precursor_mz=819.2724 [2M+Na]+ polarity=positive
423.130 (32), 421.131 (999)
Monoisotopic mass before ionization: 398.1413
Neutral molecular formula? C20H22N4O3S
MS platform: Bruker timsTOF Pro 2
Collision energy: 60 eV
CCS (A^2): 262.6
